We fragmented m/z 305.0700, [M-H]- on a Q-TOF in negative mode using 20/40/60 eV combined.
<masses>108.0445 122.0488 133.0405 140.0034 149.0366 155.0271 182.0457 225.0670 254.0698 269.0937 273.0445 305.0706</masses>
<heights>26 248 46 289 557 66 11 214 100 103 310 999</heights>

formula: C15H15ClN2O3
smiles: COc1cccc(Cl)c1CC(=O)Nc1c[nH]c(=O)c(C)c1
name: 2-(2-chloro-6-methoxyphenyl)-N-(5-methyl-6-oxo-1,6-dihydropyridin-3-yl)acetamide
